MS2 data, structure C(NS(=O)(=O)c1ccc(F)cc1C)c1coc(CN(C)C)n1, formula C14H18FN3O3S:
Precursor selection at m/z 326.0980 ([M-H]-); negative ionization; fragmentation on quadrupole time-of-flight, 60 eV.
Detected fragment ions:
s >30%: [109.0462]
m 5-30%: [89.0397,188.0190]
w <5%: [173.0082,125.0408,124.0565,79.9808,78.9729,77.9652]
CCS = 178.1
